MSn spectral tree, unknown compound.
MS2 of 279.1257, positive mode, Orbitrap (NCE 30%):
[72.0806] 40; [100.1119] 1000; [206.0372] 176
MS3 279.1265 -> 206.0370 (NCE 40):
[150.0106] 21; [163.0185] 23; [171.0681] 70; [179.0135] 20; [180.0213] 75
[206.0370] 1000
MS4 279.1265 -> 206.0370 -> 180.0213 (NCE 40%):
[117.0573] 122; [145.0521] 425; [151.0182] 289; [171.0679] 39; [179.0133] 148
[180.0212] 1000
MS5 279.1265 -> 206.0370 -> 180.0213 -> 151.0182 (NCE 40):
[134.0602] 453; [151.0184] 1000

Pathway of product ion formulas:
C15H20ClN2O+ -(C4H11N)-> C11H9ClNO+ -(C2H2)-> C9H7ClNO+ -(CHO)-> C8H6ClN+
Question: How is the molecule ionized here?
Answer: [M+H]+
Question: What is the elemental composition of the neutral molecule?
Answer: C15H19ClN2O
Question: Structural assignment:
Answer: CCN(CC)CCOc1ccc(Cl)c2cccnc12
